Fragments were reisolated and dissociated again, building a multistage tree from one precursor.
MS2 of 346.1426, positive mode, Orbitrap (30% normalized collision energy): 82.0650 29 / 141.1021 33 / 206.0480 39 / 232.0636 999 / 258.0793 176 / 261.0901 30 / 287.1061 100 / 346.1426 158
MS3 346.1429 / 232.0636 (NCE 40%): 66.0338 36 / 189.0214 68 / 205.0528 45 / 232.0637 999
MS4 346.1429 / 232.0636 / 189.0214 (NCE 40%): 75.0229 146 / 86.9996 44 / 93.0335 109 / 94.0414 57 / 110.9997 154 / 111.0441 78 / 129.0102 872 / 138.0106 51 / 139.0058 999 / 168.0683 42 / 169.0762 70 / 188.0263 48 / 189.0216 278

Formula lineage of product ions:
C17H21ClN5O+, minus C5H10N2O gives C12H11ClN3+, minus C2H5N gives C10H6ClN2+
Q: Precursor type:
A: [M+H]+
Q: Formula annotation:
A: C17H20ClN5O
Q: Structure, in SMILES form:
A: CNC(=O)CN1CCN(c2ccc(-c3ccccc3Cl)nn2)CC1
